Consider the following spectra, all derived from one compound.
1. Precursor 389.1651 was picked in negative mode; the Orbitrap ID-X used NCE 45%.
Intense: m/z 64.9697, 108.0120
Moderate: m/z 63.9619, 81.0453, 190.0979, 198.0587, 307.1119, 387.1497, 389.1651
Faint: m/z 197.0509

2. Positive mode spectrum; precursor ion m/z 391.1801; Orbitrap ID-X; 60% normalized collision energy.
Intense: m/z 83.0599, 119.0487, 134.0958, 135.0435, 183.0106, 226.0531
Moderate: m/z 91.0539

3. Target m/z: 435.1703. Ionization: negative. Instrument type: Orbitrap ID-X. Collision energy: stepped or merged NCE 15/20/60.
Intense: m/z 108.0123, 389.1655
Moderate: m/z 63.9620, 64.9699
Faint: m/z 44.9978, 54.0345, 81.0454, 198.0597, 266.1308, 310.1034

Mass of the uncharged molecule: 390.1724 from 389.1651 as [M-H]-, 390.1728 from 391.1801 as [M+H]+, 390.1721 from 435.1703 as [M+HCOO]-.
Question: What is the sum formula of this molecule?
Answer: C19H26N4O3S
Question: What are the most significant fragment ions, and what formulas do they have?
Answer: from the [M-H]- precursor, 198.0587 C9H12NO2S-; 108.0120 C2H6NO2S-; 81.0453 C4H5N2-; 64.9697 HO2S-; 63.9619 O2S-
Question: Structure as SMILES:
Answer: CCNS(=O)(=O)c1ccc(C)c(C(=O)N2CCCCC2c2ccnn2C)c1
